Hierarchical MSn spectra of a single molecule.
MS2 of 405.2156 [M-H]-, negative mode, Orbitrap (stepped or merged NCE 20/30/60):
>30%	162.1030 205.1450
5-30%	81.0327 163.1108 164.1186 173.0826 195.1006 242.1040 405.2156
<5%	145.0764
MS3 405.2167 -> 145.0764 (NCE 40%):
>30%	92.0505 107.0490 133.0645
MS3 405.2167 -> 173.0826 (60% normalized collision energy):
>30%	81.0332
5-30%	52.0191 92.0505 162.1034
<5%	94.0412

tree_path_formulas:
C21H25N8O- -(C12H16N6O)-> C9H9N2-
C21H25N8O- -(C12H16N4O)-> C9H9N4-
Write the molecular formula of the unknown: C21H26N8O. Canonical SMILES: CC1c2nnc(C3CCCC3)n2CCN1C(=O)Nc1ccn(Cc2ccncc2)n1.
